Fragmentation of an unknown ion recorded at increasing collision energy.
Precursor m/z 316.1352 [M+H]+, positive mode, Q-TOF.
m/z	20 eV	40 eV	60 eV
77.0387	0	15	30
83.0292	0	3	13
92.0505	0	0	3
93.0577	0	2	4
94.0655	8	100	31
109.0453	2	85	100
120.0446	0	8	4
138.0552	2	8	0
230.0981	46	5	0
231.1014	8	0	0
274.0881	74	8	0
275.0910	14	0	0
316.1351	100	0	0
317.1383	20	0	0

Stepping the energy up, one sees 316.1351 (C18H19FNO3+) lose its lead to 109.0453 (C7H6F+).
Formula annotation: C18H18FNO3. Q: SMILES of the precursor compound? CC(C)OC(=O)c1ccc(NC(=O)Cc2ccccc2F)cc1.
